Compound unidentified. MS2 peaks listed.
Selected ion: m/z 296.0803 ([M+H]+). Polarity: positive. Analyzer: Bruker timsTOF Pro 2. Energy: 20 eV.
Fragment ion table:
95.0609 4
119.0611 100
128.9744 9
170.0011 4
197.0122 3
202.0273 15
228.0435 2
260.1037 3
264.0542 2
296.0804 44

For [M+H]+ the neutral molecule weighs 296.0803 - 1.0073 = 295.0730.
43 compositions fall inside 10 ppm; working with C13H14ClN3O3 (+2.2 ppm; RDBE 8).
Main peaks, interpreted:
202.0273 C8H9ClNO3+, loss of C5H6N2
170.0011 C7H5ClNO2+, loss of C6H10N2O
128.9744 C5H2ClO2+, loss of C8H13N3O
119.0611 C7H7N2+, loss of C6H8ClNO3
95.0609 C5H7N2+, loss of C8H8ClNO3
Parts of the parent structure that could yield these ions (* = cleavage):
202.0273 *C(CN(*)C(=O)c1ccoc1Cl)OC
128.9744 *C(=O)c1ccoc1Cl
95.0609 *CC(*)c1ncc[nH]1
The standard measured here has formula C13H14ClN3O3 and structure COC1CC(c2ncc[nH]2)N(C(=O)c2ccoc2Cl)C1.
